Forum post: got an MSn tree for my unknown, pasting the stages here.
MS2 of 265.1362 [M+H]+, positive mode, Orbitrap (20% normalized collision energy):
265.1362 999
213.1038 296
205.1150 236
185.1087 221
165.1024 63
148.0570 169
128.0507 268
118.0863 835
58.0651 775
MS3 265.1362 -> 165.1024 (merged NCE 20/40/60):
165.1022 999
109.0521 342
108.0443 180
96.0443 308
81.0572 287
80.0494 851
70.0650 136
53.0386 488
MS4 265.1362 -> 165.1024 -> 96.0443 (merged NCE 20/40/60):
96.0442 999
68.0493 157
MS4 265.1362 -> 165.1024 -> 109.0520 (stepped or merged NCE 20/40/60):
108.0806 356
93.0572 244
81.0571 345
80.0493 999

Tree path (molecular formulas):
C11H19F2N2O3+ -(C2H6F2O2)-> C9H13N2O+ -(C4H7N)-> C5H6NO+
C11H19F2N2O3+ -(C2H6F2O2)-> C9H13N2O+ -(C3H6N)-> C6H7NO+
Q: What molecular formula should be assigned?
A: C11H18F2N2O3
Q: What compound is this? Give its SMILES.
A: CCC(NC(=O)C1CCNCC1(F)F)C(=O)OC
Q: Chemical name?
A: methyl 2-[(3,3-difluoropiperidin-4-yl)formamido]butanoate
